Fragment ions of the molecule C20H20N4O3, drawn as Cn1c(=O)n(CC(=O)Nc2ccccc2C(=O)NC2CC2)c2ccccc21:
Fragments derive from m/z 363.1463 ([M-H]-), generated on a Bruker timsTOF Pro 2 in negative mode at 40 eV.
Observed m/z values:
92.051=58%, 131.062=3%, 132.033=4%, 145.041=19%, 147.056=32%, 157.077=57%, 159.056=12%, 173.072=15%, 175.088=100%, 187.051=4%
201.067=8%, 305.105=17%
